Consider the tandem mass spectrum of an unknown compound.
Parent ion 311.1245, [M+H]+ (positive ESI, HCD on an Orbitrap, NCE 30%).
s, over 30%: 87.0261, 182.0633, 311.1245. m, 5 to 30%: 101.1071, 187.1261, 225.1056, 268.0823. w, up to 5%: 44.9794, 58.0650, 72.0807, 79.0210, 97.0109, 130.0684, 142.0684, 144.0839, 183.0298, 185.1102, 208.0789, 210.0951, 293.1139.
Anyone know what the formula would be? C15H22N2OS2. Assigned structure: c1cc(CC(=O)N2CCCN(C3CCSC3)CC2)cs1.
